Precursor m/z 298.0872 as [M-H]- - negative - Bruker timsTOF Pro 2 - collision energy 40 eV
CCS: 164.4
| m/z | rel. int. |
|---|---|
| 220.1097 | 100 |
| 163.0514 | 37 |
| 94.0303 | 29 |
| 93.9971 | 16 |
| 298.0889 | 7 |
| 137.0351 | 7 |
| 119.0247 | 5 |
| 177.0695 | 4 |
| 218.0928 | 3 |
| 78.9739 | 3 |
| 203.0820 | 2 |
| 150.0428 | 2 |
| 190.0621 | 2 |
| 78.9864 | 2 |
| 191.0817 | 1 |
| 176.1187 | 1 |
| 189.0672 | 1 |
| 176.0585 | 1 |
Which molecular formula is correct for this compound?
C12H17N3O4S
Enter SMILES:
CS(=O)(=O)N1CCCC(NC(=O)c2cccnc2O)C1
